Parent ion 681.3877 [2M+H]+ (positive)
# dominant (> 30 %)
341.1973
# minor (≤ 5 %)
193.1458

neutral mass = 340.1899
formula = C19H24N4O2
smiles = CCc1ccc(O)c(C(=O)N2CCC(c3nncn3C3CC3)CC2)c1
instrument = Bruker timsTOF Pro 2
collision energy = 20 eV
ccs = 256.7
